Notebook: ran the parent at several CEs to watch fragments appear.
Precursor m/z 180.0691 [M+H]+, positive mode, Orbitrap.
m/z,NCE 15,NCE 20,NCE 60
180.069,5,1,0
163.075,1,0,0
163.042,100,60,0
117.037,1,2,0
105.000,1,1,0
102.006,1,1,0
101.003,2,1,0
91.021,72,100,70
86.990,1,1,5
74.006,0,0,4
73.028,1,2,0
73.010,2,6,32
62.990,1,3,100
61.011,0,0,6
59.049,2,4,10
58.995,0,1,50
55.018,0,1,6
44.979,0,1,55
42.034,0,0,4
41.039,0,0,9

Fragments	163.042 C6H11O3S+; 91.021 C3H7OS+; 73.010 C3H5S+; 59.049 C3H7O+; 58.995 C2H3S+; 44.979 CHS+
Formula	C6H13NO3S
Smiles	C(CO)CSCC(N)C(=O)O
Name	Fudosteine
